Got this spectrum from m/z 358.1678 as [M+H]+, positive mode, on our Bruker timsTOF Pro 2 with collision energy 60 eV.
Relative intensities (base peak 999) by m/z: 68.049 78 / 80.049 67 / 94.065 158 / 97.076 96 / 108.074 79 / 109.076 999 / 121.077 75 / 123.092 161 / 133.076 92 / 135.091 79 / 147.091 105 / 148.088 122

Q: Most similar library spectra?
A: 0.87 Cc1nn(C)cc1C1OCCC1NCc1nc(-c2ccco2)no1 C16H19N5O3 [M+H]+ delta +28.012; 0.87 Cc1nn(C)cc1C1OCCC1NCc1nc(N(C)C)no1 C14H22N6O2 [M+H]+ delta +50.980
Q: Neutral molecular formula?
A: C18H20FN5O2
Q: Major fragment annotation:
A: 147.091 C9H11N2+; 109.076 C6H9N2+; 94.065 C6H8N+
Q: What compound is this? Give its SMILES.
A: N(Cc1nc(-c2ccc(F)cc2)no1)C1CCOC1c1cn(C)nc1C
